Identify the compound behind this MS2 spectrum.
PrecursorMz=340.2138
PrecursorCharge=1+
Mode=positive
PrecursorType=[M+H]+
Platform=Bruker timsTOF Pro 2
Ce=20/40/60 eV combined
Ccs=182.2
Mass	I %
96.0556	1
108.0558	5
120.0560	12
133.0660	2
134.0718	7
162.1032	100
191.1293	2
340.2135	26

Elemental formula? C19H25N5O. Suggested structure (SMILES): O=C(CNCC1CCCN1c1cccnn1)NCCc1ccccc1. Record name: N-(2-phenylethyl)-2-({[1-(pyridazin-3-yl)pyrrolidin-2-yl]methyl}amino)acetamide.
